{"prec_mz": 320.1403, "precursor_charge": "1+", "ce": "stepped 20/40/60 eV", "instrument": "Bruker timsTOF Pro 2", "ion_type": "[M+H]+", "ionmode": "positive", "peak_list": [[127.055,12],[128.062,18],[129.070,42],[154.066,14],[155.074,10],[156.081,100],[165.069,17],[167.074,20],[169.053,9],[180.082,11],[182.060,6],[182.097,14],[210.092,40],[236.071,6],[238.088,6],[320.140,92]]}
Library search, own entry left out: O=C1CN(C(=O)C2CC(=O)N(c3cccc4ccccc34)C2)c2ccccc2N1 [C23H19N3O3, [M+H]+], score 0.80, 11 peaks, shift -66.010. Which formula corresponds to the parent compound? C19H17N3O2. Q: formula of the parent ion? C19H18N3O2+. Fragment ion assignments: 210.092 C14H12NO+, 156.081 C11H10N+, 129.070 C10H9+. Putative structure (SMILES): O=C1CC(c2nc(C3CC3)no2)CN1c1cccc2ccccc12.
